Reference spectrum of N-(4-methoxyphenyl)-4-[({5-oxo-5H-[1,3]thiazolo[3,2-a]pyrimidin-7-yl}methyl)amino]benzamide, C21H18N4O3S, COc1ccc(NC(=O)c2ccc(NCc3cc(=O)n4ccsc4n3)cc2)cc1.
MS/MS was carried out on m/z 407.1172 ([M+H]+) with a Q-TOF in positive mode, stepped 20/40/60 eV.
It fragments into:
120.0448 8 C7H6NO+
137.0172 8 C6H5N2S+
156.0449 2
165.0120 6 C7H5N2OS+
166.0186 3 C7H6N2OS+
228.0593 13 C12H10N3S+
238.0436 2 C13H8N3S+
256.0540 8 C13H10N3OS+
284.0494 100 C14H10N3O2S+
286.0480 7
407.1181 4 C21H19N4O3S+
